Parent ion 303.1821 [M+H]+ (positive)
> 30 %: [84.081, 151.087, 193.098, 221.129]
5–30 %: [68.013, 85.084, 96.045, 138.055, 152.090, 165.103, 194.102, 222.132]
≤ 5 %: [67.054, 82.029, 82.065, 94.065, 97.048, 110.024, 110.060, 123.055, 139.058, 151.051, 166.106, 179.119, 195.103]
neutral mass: 302.1743
formula: C16H22N4O2
smiles: CCc1noc(C)c1C(=O)N1CCCC1Cn1cc(C)cn1
name: 3-ethyl-5-methyl-4-{2-[(4-methyl-1H-pyrazol-1-yl)methyl]pyrrolidine-1-carbonyl}-1,2-oxazole
instrument: Bruker timsTOF Pro 2
collision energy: 40 eV
ccs: 173.4
